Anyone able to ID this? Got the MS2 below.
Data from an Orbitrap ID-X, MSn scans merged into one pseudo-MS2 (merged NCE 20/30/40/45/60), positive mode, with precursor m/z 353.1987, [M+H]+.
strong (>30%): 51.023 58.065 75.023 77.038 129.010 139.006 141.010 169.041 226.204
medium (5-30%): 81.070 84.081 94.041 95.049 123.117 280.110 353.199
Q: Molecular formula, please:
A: C19H29ClN2O2
Q: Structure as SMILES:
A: CC1(C)CC(NC(=O)C(C)(C)Oc2ccc(Cl)cc2)CC(C)(C)N1
